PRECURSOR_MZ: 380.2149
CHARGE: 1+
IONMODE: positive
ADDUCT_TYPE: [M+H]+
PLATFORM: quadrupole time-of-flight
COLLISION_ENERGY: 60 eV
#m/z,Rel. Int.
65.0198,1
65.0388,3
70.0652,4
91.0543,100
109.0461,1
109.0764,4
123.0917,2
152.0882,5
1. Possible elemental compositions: C22H31ClFNO (-0.5 ppm), C20H27F2N3O2 (+1.3 ppm), C15H30FN5O3S (+6.0 ppm); 45 CHNOPSFCl formulas within 10 ppm
2. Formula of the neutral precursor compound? C20H27F2N3O2
3. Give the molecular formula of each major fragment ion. 152.0882 C6H12F2NO+, 109.0764 C6H9N2+, 91.0543 C7H7+
4. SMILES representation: Cc1nn(Cc2ccccc2)c(C)c1C1COCCN1CCOCC(F)F
